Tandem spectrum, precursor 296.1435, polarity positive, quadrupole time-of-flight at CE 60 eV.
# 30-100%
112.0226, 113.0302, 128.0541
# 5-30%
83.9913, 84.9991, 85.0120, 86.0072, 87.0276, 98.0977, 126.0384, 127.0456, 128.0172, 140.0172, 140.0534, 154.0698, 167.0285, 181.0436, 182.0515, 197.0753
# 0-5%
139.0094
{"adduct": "[M+H]+", "formula": "C14H21N3O2S", "smiles": "CC(NC(=O)c1cnc(C(C)C)s1)C(=O)N1CCCC1"}
